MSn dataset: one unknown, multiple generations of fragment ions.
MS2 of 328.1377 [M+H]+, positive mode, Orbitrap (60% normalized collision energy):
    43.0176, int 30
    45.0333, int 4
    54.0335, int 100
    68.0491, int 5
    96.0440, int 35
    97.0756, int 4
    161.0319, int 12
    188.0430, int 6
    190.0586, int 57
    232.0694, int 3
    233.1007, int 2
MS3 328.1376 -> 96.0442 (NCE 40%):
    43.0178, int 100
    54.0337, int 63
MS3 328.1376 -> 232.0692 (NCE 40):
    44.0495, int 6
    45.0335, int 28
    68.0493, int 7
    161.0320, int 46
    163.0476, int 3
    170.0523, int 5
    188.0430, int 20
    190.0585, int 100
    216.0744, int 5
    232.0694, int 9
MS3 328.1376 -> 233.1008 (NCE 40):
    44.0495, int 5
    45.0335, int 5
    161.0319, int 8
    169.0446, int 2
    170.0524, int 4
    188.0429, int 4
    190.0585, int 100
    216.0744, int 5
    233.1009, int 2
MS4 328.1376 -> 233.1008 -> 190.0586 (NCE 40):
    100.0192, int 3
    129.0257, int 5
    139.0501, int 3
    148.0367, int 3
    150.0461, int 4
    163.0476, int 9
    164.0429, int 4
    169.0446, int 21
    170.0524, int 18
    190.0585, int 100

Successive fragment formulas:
C14H17F3N5O+ -(C9H11F3N4)-> C5H6NO+
C14H17F3N5O+ -(C5H5NO)-> C9H12F3N4+ -(C2H5N)-> C7H7F3N3+
formula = C14H16F3N5O
smiles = Cc1oncc1CN1CCN(c2nccc(C(F)(F)F)n2)CC1
